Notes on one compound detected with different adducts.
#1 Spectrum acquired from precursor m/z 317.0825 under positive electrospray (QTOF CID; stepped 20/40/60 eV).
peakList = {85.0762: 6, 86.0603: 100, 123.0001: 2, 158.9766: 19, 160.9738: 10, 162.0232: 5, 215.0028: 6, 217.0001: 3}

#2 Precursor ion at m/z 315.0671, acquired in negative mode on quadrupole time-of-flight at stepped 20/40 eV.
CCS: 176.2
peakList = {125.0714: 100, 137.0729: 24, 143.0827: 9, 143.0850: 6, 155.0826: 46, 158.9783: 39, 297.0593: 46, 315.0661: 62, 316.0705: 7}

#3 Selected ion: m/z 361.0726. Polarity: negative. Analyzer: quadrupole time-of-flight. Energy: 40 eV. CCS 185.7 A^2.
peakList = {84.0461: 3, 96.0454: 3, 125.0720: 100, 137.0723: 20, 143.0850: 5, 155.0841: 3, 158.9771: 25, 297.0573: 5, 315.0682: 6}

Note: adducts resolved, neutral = 316.0752 from 317.0825 as [M+H]+; 316.0744 from 315.0671 as [M-H]-; 316.0744 from 361.0726 as [M+HCOO]-.
- Give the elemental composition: C14H18Cl2N2O2
- Which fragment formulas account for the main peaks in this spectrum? from the [M+H]+ precursor, 215.0028 C10H9Cl2O+, 162.0232 C10H7Cl+, 158.9766 C7H5Cl2+, 86.0603 C4H8NO+, 85.0762 C4H9N2+
- Which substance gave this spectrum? 4-[4-(3,4-dichlorophenyl)butanamido]butanamide
- Report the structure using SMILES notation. Clc1ccc(CCCC(=O)NCCCC(N)=O)cc1Cl
